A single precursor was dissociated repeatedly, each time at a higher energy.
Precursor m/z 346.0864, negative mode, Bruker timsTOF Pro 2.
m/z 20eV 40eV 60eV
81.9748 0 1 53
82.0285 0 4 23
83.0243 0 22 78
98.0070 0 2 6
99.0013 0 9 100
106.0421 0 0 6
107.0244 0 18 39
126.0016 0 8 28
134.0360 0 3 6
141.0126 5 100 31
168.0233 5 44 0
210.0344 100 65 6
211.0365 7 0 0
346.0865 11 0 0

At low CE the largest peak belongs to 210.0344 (C8H8N3O2S-); by high CE, 99.0013 (C3H3N2S-) is largest.
ADDUCT: [M-H]-
FRAGMENTS: 210.0344 C8H8N3O2S-; 168.0233 C6H6N3OS-; 141.0126 C5H5N2OS-; 126.0016 C5H4NOS-; 99.0013 C3H3N2S-; 82.0285 C4H4NO-; 81.9748 C3NS-
FORMULA: C16H17N3O4S
SMILES: COc1ccc2c(c1)OCCN(C(=O)c1csc(NC(C)=O)n1)C2
NAME: N-[4-(8-methoxy-2,3,4,5-tetrahydro-1,4-benzoxazepine-4-carbonyl)-1,3-thiazol-2-yl]acetamide
